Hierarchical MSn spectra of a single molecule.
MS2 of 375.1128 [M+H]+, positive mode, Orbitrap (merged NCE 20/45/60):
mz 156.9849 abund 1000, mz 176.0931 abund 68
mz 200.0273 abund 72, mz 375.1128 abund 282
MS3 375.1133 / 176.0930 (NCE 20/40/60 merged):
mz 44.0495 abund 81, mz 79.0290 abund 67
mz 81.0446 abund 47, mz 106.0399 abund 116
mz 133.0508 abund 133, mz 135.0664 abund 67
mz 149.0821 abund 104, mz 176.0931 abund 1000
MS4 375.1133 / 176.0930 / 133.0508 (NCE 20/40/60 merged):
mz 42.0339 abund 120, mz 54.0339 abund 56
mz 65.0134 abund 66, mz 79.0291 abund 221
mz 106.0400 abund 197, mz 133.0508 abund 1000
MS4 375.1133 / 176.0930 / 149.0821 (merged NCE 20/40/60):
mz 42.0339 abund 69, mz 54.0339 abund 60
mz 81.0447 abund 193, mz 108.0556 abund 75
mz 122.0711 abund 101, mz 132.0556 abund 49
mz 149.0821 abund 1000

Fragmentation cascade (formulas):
C17H17ClFN6O+, minus C9H7ClFNO gives C8H10N5+, minus C2H5N gives C6H5N4+
C17H17ClFN6O+, minus C9H7ClFNO gives C8H10N5+, minus CHN gives C7H9N4+
FORMULA	C17H16ClFN6O
SMILES	Cn1cnc2c(N3CCN(C(=O)c4ccc(Cl)cc4F)CC3)ncnc21
